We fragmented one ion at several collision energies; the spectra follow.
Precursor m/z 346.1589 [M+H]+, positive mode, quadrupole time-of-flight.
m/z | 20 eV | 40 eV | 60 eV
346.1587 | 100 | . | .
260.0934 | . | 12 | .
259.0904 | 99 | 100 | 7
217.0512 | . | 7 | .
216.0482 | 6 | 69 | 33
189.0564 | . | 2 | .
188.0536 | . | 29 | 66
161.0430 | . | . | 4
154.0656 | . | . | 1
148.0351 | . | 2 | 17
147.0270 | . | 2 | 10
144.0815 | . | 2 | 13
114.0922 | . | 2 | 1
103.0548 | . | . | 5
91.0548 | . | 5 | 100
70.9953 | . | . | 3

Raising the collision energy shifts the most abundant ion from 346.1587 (C18H24N3O2S+) to 91.0548 (C7H7+).
Q: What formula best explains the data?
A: C18H23N3O2S
Q: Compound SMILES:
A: Cc1nc(Cc2ccccc2)sc1C(=O)NCCN1CCOCC1
